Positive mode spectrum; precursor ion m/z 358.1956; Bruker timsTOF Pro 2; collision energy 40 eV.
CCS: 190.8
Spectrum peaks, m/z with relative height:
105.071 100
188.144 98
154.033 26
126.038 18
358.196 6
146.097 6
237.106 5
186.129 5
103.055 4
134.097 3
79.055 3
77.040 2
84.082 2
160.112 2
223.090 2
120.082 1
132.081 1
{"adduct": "[M+H]+", "neutral_mass": "357.1875", "precursor_ion": "C20H28N3OS+", "fragments": "188.144 C13H18N+; 154.033 C7H8NOS+; 105.071 C8H9+", "diagnostic_ions": "84.082 = tetrahydropyridinium (piperidine type), 77.040 = phenyl", "formula": "C20H27N3OS", "rdbe": "9", "groups": "amide, tertiary amine, benzene ring, piperidine, thiazole", "smiles": "CCCc1ncc(C(=O)NC2CCN(CCc3ccccc3)CC2)s1"}
